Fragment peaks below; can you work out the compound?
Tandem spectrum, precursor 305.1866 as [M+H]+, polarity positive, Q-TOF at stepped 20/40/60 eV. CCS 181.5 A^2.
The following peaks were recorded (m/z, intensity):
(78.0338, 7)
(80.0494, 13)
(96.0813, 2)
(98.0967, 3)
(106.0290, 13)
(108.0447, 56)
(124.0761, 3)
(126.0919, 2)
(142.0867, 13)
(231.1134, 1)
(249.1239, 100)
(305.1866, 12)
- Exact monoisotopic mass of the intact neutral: 304.1787
- NEUTRAL_LOSSES: C4H8 (butene) to 249.1239
- what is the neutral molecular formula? C17H24N2O3
- What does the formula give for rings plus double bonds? 7
- Groups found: ester; amide; pyridine; piperidine
- Structure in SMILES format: CC1C(C(=O)OC(C)(C)C)CCCN1C(=O)c1cccnc1
